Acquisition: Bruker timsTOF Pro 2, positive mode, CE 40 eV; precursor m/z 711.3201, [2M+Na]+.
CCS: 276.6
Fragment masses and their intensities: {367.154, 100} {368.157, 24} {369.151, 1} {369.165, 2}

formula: C18H21FN4O2
fragments: 367.154 C18H21FN4NaO2+
